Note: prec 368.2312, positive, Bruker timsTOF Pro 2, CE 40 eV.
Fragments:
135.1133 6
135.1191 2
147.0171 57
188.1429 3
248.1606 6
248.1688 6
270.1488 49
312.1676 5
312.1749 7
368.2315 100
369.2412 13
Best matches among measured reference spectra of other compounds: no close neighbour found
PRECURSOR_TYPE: [M+Na]+
Predicted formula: C20H31N3O2
What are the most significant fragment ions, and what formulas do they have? 312.1676 C16H23N3NaO2+; 147.0171 C5H4N2NaO2+
Precursor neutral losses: C4H8 (butene) to 312.1676
Unsaturation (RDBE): 7
Inferred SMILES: CN(C(=O)CCc1nc(C(C)(C)C)no1)C1C2CC3CC(C2)CC1C3
